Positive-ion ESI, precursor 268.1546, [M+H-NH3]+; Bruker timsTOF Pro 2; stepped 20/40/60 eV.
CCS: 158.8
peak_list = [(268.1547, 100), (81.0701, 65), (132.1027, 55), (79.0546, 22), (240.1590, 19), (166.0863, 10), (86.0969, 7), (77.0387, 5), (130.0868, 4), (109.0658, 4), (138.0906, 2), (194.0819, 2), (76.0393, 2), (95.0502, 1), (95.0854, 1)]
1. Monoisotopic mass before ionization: 284.1736
2. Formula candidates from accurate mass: C14H24N2O4 (+0.9 ppm), C15H20N6 (-3.8 ppm), C9H25ClN6O2 (+3.9 ppm), C8H25N6O3P (+4.6 ppm), C13H27F2O2P (+7.7 ppm); 13 CHNOPSFCl formulas within 10 ppm
3. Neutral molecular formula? C14H24N2O4
4. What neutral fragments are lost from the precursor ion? CO (carbon monoxide) to 240.1590
5. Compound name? 3-[(carbamoylmethyl)(2-methylpropyl)carbamoyl]cyclohexane-1-carboxylic acid
6. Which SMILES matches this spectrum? CC(C)CN(CC(N)=O)C(=O)C1CCCC(C(=O)O)C1
